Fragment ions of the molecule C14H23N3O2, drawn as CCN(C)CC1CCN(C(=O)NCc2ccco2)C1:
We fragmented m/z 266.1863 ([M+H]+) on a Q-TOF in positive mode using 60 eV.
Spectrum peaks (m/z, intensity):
BIG PEAKS: [72.081, 81.033]
MID-SIZE PEAKS: [84.081]
SMALL PEAKS: [82.066]
CCS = 156.1
